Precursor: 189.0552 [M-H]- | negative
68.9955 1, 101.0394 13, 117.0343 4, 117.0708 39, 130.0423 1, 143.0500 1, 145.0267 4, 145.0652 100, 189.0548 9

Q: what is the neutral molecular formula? C11H10O3. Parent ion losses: CO2 (carbon dioxide) to 145.0652. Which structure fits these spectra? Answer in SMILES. CCc1c(C(=O)O)oc2ccccc12. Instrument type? Orbitrap ID-X, MSn scans merged into one pseudo-MS2. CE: merged NCE 15/20/40/60.
